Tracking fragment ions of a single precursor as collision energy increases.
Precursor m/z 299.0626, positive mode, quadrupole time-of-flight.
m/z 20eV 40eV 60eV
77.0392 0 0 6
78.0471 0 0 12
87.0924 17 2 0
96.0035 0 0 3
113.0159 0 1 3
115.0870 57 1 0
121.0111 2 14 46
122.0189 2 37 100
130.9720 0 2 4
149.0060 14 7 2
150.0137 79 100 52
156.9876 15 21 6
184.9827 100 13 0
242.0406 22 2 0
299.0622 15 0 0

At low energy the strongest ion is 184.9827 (C8H6ClOS+), but at high energy 122.0189 (C7H6S+) outgrows it.
Fragmented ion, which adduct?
[M+H]+
Major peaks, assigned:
242.0406 C11H13ClNOS+; 184.9827 C8H6ClOS+; 156.9876 C7H6ClS+; 149.0060 C8H5OS+; 122.0189 C7H6S+; 121.0111 C7H5S+; 115.0870 C5H11N2O+; 87.0924 C4H11N2+
What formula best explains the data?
C13H15ClN2O2S
SMILES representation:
O=C1CN(C(=O)C2CC2c2ccc(Cl)s2)CCCN1
